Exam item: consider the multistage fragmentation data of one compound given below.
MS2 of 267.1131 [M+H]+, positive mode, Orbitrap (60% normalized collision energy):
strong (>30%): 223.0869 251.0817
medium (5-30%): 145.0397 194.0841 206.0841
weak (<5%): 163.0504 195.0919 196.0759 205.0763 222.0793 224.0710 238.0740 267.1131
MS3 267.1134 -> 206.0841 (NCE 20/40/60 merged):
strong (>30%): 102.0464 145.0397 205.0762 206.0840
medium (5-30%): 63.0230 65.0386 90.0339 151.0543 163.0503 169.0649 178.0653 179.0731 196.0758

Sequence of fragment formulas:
C16H15N2O2+ -(C2H5O2)-> C14H10N2+
Based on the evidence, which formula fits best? C16H14N2O2. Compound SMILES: COc1cc2ncc(-c3ccccc3)nc2cc1OC.
